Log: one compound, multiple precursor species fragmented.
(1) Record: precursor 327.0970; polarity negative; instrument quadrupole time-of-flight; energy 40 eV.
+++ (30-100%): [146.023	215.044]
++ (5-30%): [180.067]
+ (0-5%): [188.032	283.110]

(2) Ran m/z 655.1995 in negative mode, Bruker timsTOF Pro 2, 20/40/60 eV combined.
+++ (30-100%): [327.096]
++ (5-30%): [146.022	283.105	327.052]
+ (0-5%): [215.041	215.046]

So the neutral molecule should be 328.1043 from 327.0970 as [M-H]-; 328.1034 from 655.1995 as [2M-H]-.
Formula: C15H15F3N2O3. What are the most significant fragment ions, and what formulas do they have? from the [2M-H]- precursor, 327.096 C15H14F3N2O3-. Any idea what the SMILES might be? C1C2CC(C(=O)O)CC2C1NC(=O)c1cc(C(F)(F)F)ccn1.
